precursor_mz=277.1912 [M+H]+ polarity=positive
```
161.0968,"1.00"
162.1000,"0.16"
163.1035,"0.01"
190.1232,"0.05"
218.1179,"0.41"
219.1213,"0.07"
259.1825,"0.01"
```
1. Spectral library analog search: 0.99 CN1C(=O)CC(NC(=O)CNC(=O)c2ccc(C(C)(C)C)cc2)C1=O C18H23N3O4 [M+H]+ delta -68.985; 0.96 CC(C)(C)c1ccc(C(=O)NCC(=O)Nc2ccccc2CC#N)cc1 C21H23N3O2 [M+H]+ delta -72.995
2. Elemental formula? C16H24N2O2
3. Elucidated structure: c1cc(C(C)(C)C)ccc1C(=O)NCC(=O)NCCC
4. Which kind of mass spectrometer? Bruker timsTOF Pro 2
5. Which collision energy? 20 eV
6. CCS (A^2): 176.6
